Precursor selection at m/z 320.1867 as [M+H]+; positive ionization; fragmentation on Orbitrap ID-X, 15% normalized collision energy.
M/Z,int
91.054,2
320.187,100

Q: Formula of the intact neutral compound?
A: C19H21N5
Q: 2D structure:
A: Cc1ccc(-c2nc3nc4c(c(N5CCCC5)n3n2)CCC4)cc1
